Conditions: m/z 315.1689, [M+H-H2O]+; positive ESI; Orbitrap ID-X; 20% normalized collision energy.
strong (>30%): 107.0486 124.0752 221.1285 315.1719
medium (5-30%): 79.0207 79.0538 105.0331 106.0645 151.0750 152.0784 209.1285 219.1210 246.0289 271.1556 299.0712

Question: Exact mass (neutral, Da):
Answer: 332.1736
Question: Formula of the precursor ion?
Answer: C18H23N2O3+
Question: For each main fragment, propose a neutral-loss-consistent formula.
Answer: 221.1285 C12H17N2O2+; 124.0752 C7H10NO+; 107.0486 C7H7O+
Question: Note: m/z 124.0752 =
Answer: C7H10NO+
Question: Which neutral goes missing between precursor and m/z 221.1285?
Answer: C6H6O
Question: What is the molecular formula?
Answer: C18H24N2O4
Question: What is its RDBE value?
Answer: 8
Question: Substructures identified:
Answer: alcohol, urea, benzene ring, furan
Question: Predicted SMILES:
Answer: CCCCOc1ccc(NC(=O)NCCC(O)c2ccoc2)cc1
